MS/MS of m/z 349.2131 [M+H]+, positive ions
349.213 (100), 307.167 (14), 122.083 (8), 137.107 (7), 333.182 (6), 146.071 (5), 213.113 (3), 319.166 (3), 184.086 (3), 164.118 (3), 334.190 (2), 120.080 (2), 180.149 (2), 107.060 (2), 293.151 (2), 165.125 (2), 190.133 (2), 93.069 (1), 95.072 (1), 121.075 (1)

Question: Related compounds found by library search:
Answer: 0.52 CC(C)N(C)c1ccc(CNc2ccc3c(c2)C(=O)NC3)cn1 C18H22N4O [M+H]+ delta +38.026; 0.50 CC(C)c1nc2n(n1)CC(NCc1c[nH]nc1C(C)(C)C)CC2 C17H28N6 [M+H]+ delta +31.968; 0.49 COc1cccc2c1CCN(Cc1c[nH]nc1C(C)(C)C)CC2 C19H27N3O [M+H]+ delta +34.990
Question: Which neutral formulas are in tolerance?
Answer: C20H24N6 (-1.2 ppm), C18H33ClO4 (-2.6 ppm), C9H26F2N8O4 (+3.8 ppm); 13 CHNOPSFCl formulas within 5 ppm
Question: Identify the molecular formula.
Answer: C20H24N6
Question: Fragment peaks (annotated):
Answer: 333.182 C19H21N6+, 307.167 C17H19N6+, 213.113 C12H13N4+, 146.071 C8H8N3+, 137.107 C8H13N2+, 122.083 C7H10N2+
Question: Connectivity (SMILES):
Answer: c1(C(C)(C)C)ccc(N2CC3CN(c4ccc(C#N)nc4)CC3C2)nn1
Question: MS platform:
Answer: Orbitrap ID-X
Question: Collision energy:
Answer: NCE 20/45/60 merged
